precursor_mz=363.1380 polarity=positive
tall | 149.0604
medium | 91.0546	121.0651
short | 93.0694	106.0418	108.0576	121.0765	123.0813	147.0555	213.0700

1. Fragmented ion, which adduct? [M+H]+
2. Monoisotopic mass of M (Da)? 362.1300
3. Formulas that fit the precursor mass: C12H21F3N2O7 (+1.8 ppm), C18H22N2O4S (+1.9 ppm), C19H15FN6O (+4.4 ppm), C9H27N6O3PS2 (-4.5 ppm), C18H25ClF2OS (+6.8 ppm); 105 CHNOPSFCl formulas within 10 ppm
4. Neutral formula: C18H22N2O4S
5. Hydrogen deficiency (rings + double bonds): 9
6. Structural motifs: amide; methoxy; aniline nitrogen; sulfonamide; benzene ring
7. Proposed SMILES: CCS(=O)(=O)Nc1ccc(NC(=O)c2ccc(C)c(OC)c2)cc1C
8. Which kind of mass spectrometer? Bruker timsTOF Pro 2
9. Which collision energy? 40 eV
10. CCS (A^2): 196.7
